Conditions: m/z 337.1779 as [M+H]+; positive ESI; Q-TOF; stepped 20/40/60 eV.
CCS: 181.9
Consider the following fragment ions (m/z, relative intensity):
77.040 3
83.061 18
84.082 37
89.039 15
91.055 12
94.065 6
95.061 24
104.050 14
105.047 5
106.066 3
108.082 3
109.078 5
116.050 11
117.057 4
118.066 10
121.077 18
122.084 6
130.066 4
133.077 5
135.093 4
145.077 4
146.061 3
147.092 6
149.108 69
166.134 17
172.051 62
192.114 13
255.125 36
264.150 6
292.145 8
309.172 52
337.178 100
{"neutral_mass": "336.1699", "precursor_ion": "C18H21N6O+", "fragments": "255.125 C14H15N4O+; 172.051 C9H6N3O+; 166.134 C9H16N3+; 149.108 C9H13N2+; 121.077 C7H9N2+; 95.061 C5H7N2+; 84.082 C5H10N+; 83.061 C4H7N2+", "diagnostic_ions": "84.082 = tetrahydropyridinium (piperidine type)", "formula": "C18H20N6O", "rdbe": "12", "groups": "amide; benzene ring; piperidine; pyrazole", "smiles": "Cn1nccc1C1CCCCN1C(=O)c1nn[nH]c1-c1ccccc1"}
